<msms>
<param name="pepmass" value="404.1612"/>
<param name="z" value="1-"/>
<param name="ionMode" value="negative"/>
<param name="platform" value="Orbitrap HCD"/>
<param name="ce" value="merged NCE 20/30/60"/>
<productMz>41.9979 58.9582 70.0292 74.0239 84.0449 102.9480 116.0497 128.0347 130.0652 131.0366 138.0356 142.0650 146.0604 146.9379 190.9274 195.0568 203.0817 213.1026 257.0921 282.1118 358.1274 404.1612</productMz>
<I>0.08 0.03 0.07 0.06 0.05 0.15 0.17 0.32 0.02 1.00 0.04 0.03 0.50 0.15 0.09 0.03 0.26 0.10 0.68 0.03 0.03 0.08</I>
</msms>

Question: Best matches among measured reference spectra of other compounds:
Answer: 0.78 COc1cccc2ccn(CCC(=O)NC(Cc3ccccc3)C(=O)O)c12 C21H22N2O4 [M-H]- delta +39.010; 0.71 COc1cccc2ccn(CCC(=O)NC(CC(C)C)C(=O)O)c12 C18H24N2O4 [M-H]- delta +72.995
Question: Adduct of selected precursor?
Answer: [M-H]-
Question: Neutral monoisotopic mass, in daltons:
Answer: 405.1689
Question: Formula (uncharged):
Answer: C23H23N3O4
Question: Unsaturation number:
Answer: 14
Question: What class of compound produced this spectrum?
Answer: Organic acids and derivatives / Carboxylic acids and derivatives
Question: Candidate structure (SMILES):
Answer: c1cc(OC)cc2ccn(CCC(=O)NC(Cc3c[nH]c4ccccc34)C(=O)O)c12
